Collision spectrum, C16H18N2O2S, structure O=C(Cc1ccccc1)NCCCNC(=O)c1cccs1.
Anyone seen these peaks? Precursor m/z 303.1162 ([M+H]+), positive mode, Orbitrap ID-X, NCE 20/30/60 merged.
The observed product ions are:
-----
Peak: 91.0539 / 284 (C7H7+)
Peak: 110.9896 / 999 (C5H3OS+)
Peak: 140.0162 / 84 (C6H6NOS+)
Peak: 168.0477 / 768 (C8H10NOS+)
Peak: 175.1229 / 225 (C11H15N2+)
Peak: 176.1069 / 245 (C11H14NO+)
Peak: 185.0742 / 320 (C8H13N2OS+)
Peak: 303.1155 / 241 (C16H19N2O2S+)
-----
